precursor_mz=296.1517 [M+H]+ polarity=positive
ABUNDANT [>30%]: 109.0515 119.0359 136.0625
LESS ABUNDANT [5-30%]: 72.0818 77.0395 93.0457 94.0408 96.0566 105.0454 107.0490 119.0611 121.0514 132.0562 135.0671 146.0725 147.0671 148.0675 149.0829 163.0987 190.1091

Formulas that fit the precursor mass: C16H17N5O (+3.8 ppm), C12H22FNO6 (+4.4 ppm), C11H23FN3O3P (-5.7 ppm), C12H23ClFN3O2 (-6.3 ppm); 20 CHNOPSFCl formulas within 10 ppm
Which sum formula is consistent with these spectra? C16H17N5O
Assign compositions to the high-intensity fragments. 136.0625 C5H6N5+, 121.0514 C5H5N4+, 119.0359 C5H3N4+
Which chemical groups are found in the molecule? benzene ring; pyrazole; pyrimidine
Annotated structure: CC1(C)CN(c2ncnc3[nH]ncc23)Cc2ccccc2O1
Known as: 2,2-dimethyl-4-{1H-pyrazolo[3,4-d]pyrimidin-4-yl}-2,3,4,5-tetrahydro-1,4-benzoxazepine
Which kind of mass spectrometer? Bruker timsTOF Pro 2
Which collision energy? 60 eV
Collision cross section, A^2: 167.9
